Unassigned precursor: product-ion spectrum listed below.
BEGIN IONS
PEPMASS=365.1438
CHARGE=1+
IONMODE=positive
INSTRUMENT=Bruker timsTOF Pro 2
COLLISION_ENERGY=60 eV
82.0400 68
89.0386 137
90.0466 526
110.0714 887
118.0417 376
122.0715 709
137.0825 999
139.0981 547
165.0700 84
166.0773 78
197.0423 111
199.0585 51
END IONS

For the [M+H]+ case the neutral comes to 365.1438 - 1.0073 = 364.1365 Da.
Formula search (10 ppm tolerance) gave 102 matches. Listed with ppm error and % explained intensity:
C17H21FN4O2S -1.1 ppm, 100%
C12H22ClFN8S +1.2 ppm, 100%
C10H21N8O5P -2.0 ppm, 100%
C20H20N4OS +2.0 ppm, 100%
C10H18F2N10OS +3.1 ppm, 100%
Coverage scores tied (C20H20N4OS, C10H21N8O5P); formula set to C20H20N4OS (+2.0 ppm, RDBE 13).
MS2 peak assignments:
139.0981 C6H11N4+, loss of C14H10OS
137.0825 C6H9N4+, loss of C14H12OS
122.0715 C6H8N3+, loss of C14H13NOS
110.0714 C5H8N3+, loss of C15H13NOS
90.0466 C7H6+, loss of C13H15N4OS
Parts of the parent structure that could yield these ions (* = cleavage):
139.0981 *NCc1nnc2n1CCC2
137.0825 *NCc1nnc2n1CCC2
122.0715 *Cc1nnc2n1CCC2
110.0714 *c1nnc2n1CCC2
Annotation: O=C(NCc1nnc2n1CCC2)C(Sc1ccccc1)c1ccccc1, C20H20N4OS
